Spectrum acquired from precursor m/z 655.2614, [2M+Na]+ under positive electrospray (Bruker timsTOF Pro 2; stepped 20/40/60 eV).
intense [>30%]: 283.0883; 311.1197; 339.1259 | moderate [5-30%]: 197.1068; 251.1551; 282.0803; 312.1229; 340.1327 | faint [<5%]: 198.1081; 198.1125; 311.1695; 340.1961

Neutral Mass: 316.1358
Formula: C16H20N4OS
Fragments: 339.1259 C16H20N4NaOS+
Smiles: CCc1nnsc1C(=O)N1c2ccccc2N(C)CCC1C
